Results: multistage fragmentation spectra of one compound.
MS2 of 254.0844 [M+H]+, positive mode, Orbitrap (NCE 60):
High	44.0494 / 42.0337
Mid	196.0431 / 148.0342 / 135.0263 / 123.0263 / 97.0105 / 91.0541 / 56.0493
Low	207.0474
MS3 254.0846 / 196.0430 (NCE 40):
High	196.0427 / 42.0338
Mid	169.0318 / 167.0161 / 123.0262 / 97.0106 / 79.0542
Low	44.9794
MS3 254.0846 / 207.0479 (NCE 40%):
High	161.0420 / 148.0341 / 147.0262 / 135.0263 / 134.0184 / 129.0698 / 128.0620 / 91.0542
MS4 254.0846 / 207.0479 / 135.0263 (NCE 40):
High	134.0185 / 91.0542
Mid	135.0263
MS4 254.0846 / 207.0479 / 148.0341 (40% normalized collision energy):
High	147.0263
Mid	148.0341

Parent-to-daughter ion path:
C12H16NO3S+, minus C3H6O gives C9H10NO2S+
C12H16NO3S+, minus CH5NO gives C11H11O2S+, minus C3H4O2 gives C8H7S+
C12H16NO3S+, minus CH5NO gives C11H11O2S+, minus C2H3O2 gives C9H8S+
{"formula": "C12H15NO3S", "smiles": "O=C(O)c1cc2c(s1)C1(CCNCC1)OCC2"}
